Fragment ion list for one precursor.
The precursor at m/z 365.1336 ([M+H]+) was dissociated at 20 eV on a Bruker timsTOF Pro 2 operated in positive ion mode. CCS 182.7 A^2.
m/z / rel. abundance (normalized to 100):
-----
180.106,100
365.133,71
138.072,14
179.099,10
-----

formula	C18H21FN2O3S
smiles	COc1ccc(C)cc1S(=O)(=O)N1CCN(c2ccc(F)cc2)CC1
